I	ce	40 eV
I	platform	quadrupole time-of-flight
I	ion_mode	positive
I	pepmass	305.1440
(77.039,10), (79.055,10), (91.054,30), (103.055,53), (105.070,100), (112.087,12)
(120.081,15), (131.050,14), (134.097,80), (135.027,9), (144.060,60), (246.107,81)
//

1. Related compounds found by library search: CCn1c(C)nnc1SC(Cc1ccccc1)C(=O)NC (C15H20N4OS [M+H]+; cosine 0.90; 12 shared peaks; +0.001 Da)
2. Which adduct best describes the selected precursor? [M+H]+
3. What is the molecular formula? C15H20N4OS
4. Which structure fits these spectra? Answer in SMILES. C(=O)(NC)C(Cc1ccccc1)Sc1nnc(CC)n1C
